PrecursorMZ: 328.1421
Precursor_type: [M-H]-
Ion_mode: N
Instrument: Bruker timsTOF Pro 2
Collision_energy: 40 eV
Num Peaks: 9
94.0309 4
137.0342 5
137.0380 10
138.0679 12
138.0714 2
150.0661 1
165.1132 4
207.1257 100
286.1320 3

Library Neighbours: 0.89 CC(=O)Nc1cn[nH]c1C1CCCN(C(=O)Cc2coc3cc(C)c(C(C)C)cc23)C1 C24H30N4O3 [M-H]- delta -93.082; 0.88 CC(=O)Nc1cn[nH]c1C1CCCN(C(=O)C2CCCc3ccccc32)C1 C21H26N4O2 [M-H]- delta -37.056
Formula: C16H19N5O3
Fragments: 207.1257 C10H15N4O-, 138.0679 C6H8N3O-, 137.0342 C6H5N2O2-
Smiles: CC(=O)Nc1c[nH]nc1C1CCCN(C(=O)c2cccnc2O)C1
